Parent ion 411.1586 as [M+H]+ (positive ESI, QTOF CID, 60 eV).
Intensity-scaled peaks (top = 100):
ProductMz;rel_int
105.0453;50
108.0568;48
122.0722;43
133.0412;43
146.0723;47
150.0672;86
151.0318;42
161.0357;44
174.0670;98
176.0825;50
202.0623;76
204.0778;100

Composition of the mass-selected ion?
C22H24ClN4O2+
What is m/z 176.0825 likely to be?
C9H10N3O+
What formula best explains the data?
C22H23ClN4O2
Deduced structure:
c1c(-n2cc(C(=O)N3CCC(C)(c4cccc(Cl)c4)CC3)ccc2=O)cnn1C
What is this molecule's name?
5-[4-(3-chlorophenyl)-4-methylpiperidine-1-carbonyl]-1-(1-methyl-1H-pyrazol-4-yl)-1,2-dihydropyridin-2-one
